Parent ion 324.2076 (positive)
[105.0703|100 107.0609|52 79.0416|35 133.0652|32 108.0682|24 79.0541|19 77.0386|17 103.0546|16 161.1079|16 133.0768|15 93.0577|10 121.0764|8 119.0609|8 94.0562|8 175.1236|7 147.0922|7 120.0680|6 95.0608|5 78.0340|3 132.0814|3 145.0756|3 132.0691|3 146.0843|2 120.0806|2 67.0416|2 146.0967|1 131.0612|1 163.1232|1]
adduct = [M+H]+
formula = C20H25N3O
precursor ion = C20H26N3O+
fragments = 133.0652 C9H9O+, 108.0682 C6H8N2+, 107.0609 C6H7N2+, 105.0703 C8H9+, 79.0416 C5H5N+
smiles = Cc1ccc(C)c(C(=O)NCC2CCN(c3ccncc3)CC2)c1
name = 2,5-dimethyl-N-{[1-(pyridin-4-yl)piperidin-4-yl]methyl}benzamide
instrument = Bruker timsTOF Pro 2
collision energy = 60 eV
ccs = 189.5
